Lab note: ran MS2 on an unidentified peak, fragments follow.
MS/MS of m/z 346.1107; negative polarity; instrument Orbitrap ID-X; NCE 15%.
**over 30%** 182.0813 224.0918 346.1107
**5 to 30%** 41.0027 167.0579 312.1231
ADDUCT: [M-H]-
FORMULA: C18H21NO4S
NAME: 2-(benzylsulfanyl)-N-(3,4,5-trimethoxyphenyl)acetamide
SMILES: COc1cc(NC(=O)CSCc2ccccc2)cc(OC)c1OC
